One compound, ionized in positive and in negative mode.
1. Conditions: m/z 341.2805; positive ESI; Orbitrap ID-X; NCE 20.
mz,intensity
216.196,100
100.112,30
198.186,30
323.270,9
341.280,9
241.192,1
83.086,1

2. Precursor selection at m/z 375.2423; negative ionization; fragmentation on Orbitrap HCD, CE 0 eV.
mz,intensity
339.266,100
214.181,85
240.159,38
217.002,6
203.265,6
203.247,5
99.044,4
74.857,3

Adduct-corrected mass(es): 340.2732 from 341.2805 as [M+H]+, 340.2729 from 375.2423 as [M+Cl]-.
{"formula": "C19H36N2O3", "fragments": "from the [M+H]+ precursor, 323.270 C19H35N2O2+; 216.196 C12H26NO2+; 198.186 C12H24NO+; 100.112 C6H14N+", "smiles": "O=C(O)CCCCCCCCCCCNC(=O)NC1CCCCC1", "name": "CUDA"}
